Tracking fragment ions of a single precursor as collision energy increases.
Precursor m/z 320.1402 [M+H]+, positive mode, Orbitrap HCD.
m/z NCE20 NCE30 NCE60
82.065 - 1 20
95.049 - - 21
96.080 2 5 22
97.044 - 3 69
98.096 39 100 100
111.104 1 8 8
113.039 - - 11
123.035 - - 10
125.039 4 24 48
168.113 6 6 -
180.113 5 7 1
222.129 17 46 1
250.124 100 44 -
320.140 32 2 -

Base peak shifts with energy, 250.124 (C14H17FNO2+) first, then 98.096 (C6H12N+) at the top of the ramp.
FORMULA	C16H18FN3O3
SMILES	O=C(COc1ccccc1F)N1CCCCCC1c1ncon1
